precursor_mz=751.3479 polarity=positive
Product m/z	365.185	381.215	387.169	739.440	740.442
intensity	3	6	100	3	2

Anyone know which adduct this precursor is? [2M+Na]+
State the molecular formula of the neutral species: C22H24N2O3
Exercise: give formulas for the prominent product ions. 387.169 C22H24N2NaO3+
Rings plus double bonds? 12
Which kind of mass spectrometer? Bruker timsTOF Pro 2
Energy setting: 20 eV
Collision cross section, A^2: 264.9
